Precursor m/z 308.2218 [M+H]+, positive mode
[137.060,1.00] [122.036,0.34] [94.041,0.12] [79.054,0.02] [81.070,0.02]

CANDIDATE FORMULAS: C16H31F2NS (0.0 ppm), C18H29NO3 (-0.7 ppm), C13H30ClN5O (+2.1 ppm), C11H29N7OS (-2.9 ppm); 7 CHNOPSFCl formulas within 5 ppm
FORMULA: C18H29NO3
FRAGMENTS: 137.060 C8H9O2+, 122.036 C7H6O2+, 94.041 C6H6O+
NP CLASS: Alkaloids; Pseudoalkaloids; Capsaicins and Capsaicinoids
NAME: Dihydrocapsaicin
SMILES: C(CCCC(C)C)CCC(=O)NCc1ccc(O)c(OC)c1
REPORTED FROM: Capsicum annuum, Capsicum pubescens
INSTRUMENT: Orbitrap ID-X
COLLISION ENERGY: 60% (normalized)
